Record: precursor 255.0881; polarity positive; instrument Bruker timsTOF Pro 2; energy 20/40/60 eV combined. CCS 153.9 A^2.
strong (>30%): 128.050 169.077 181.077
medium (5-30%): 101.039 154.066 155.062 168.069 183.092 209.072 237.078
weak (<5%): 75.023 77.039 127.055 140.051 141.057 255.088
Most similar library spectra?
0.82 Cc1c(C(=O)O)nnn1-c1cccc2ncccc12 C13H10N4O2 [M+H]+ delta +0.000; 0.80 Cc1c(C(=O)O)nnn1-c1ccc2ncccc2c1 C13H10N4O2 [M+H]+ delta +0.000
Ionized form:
[M+H]+
So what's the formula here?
C13H10N4O2
What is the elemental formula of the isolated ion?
C13H11N4O2+
So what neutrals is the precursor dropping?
H2O (water) to 237.078
Enter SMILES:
Cc1c(C(=O)O)nnn1-c1cccc2cccnc12
